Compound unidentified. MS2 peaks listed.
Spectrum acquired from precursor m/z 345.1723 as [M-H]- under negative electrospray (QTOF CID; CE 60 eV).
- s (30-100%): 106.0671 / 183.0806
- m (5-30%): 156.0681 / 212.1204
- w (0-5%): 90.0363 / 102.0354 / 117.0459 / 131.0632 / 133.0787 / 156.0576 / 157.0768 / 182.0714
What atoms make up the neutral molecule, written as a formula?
C21H22N4O
What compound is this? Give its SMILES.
O=C(Nc1cccc(-c2cn3c(n2)CCCC3)c1)c1cc[nH]c1C1CC1
